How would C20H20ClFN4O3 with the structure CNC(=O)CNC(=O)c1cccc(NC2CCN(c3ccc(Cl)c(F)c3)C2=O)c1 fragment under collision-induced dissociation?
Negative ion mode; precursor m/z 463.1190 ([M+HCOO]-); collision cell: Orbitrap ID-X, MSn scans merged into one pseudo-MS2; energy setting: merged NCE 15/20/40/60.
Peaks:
[232.1089,100] | [417.1136,70] | [113.0351,27] | [44.9977,19] | [272.1038,14] | [201.0662,11] | [175.0870,10] | [260.1038,10]
